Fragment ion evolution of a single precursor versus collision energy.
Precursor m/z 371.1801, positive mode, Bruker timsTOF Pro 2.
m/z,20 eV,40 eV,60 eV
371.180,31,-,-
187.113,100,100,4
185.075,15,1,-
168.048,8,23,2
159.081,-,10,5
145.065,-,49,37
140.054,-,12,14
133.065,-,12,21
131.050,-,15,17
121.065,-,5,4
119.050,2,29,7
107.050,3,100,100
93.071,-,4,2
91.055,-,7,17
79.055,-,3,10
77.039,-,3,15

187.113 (C13H15O+) dominates at low energy and 107.050 (C7H7O+) at high energy.
adduct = [M+H]+
fragments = 187.113 C13H15O+; 185.075 C8H13N2OS+; 168.048 C8H10NOS+; 145.065 C10H9O+; 140.054 C7H10NS+; 133.065 C9H9O+; 131.050 C9H7O+; 119.050 C8H7O+
formula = C21H26N2O2S
smiles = Cc1nc(CCCC(=O)NC2CC3(CCCC3)Oc3ccccc32)cs1
